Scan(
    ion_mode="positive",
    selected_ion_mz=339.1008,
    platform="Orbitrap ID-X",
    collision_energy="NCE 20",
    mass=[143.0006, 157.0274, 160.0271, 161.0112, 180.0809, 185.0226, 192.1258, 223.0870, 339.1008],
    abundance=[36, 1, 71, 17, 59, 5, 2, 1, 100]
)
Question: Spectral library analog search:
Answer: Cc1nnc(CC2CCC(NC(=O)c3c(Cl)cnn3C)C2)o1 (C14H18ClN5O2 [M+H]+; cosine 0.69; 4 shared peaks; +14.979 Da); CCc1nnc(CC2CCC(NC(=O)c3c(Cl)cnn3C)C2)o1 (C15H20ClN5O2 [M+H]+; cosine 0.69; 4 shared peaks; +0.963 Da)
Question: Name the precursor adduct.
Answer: [M+H]+
Question: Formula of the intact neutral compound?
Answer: C18H15ClN4O
Question: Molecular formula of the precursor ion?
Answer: C18H16ClN4O+
Question: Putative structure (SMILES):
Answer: Cn1cc(Cl)c(C(=O)NN=Cc2ccc3c4c(cccc24)CC3)n1
